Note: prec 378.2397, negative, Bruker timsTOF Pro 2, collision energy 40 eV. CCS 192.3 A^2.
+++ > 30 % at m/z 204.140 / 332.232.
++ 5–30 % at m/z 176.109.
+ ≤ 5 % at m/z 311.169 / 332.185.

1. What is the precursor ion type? [M+HCOO]-
2. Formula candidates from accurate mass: C19H31N3O2 (-0.4 ppm), C12H31N9S (-2.4 ppm), C17H30F3N3 (+6.9 ppm); 9 CHNOPSFCl formulas within 10 ppm
3. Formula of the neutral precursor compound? C19H31N3O2
4. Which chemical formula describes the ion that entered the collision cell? C20H32N3O4-
5. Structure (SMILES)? CN1CCN(C(=O)C2(NC(=O)C3CC3C3CCC3)CCCC2)CC1
